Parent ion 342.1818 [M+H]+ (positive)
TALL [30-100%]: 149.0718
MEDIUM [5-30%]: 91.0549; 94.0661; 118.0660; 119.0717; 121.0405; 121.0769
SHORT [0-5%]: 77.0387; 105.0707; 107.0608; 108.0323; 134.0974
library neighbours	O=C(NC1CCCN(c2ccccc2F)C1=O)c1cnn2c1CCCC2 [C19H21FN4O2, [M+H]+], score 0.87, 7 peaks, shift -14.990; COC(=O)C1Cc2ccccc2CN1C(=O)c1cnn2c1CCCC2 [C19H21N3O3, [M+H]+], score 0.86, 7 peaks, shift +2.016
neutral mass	341.1739
candidate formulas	C11H25ClFN7O2 (+0.9 ppm), C19H23N3O3 (+1.7 ppm), C12H20FN9O2 (+6.2 ppm), C16H27N3O3S (-8.2 ppm); 40 CHNOPSFCl formulas within 10 ppm
formula	C19H23N3O3
precursor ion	C19H24N3O3+
smiles	c1ccc(C)c(N(CCC(=O)OC)C(=O)c2cnn3c2CCCC3)c1
instrument	Bruker timsTOF Pro 2
collision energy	60 eV
ccs	181.2
